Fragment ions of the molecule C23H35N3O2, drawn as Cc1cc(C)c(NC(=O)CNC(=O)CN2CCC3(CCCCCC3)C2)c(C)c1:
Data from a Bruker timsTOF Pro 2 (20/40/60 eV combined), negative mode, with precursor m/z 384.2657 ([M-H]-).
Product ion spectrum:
strong (>30%): 191.1193 [C11H15N2O-] 384.2660 [C23H34N3O2-]
medium (5-30%): 134.0974 [C9H12N-] 173.1091 [C11H13N2-]
weak (<5%): 144.0819 [C10H10N-] 249.1605 [C14H21N2O2-]
CCS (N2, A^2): 197.9
